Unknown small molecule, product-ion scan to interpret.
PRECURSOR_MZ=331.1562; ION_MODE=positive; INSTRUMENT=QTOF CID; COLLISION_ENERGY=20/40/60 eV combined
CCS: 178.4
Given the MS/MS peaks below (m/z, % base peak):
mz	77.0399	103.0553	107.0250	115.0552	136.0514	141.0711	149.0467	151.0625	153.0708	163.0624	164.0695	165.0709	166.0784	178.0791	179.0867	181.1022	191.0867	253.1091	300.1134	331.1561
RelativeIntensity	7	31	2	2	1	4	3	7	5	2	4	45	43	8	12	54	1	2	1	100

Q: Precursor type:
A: [M+H]+
Q: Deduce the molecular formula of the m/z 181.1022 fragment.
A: C14H13+
Q: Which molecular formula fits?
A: C20H18N4O
Q: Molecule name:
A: N-(2,2-diphenylethyl)-3-methyl-[1,2]oxazolo[5,4-d]pyrimidin-4-amine
Q: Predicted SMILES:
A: Cc1noc2ncnc(NCC(c3ccccc3)c3ccccc3)c12
